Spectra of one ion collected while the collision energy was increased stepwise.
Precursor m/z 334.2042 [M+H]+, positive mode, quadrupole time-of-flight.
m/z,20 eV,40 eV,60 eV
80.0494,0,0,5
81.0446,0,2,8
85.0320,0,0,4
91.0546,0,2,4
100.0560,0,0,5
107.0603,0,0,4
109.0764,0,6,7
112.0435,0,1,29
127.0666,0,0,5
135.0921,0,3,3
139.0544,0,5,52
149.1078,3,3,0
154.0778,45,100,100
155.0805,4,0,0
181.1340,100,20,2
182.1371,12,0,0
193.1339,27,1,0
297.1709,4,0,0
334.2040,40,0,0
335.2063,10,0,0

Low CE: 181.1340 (C10H17N2O+) most intense. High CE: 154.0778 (C7H9FN3+) most intense.
- What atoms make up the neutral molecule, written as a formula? C17H24FN5O
- Predicted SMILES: CCc1ncnc(NCC2CCCOC2c2cnn(CC)c2)c1F
